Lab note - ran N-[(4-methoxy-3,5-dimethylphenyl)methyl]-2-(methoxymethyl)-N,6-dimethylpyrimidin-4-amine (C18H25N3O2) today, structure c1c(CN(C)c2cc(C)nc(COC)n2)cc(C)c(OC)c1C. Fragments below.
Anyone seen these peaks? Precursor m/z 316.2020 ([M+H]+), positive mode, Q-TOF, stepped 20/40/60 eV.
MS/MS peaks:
>30%	149.0966 [C10H13O+] 316.2026 [C18H26N3O2+]
5-30%	79.0543 91.0546 [C7H7+] 105.0703 [C8H9+] 106.0777 [C8H10+] 133.0653 [C9H9O+] 134.0731 [C7H8N3+]
<5%	77.0385 [C6H5+] 103.0546 [C8H7+]
